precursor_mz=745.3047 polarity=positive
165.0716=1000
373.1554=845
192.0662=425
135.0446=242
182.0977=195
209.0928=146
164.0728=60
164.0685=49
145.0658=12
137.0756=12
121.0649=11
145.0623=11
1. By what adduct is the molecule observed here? [2M+H]+
2. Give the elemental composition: C20H21FN2O4
3. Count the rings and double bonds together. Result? 11
4. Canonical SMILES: COc1cccc(C(=O)NCC(=O)NC2CCCOc3c(F)cccc32)c1
5. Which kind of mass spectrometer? Bruker timsTOF Pro 2
6. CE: stepped 20/40/60 eV
7. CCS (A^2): 260.8
